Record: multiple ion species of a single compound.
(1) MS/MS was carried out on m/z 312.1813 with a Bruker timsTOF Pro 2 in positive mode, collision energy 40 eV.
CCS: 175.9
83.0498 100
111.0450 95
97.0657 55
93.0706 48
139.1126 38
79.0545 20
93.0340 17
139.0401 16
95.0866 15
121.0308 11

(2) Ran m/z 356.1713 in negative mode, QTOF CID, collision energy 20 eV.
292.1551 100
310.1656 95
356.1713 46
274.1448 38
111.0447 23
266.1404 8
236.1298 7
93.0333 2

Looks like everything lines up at 311.1740 from 312.1813 as [M+H]+; 311.1731 from 356.1713 as [M+HCOO]- neutral.
1. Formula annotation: C16H25NO5
2. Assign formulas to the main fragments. from the [M+HCOO]- precursor, 310.1656 C16H24NO5-, 292.1551 C16H22NO4-, 274.1448 C16H20NO3-, 266.1404 C14H20NO4-, 111.0447 C6H7O2-
3. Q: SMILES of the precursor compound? CC1(C)C(NC(=O)C2=CC(O)C(O)C(O)C2)C2CCCOC21
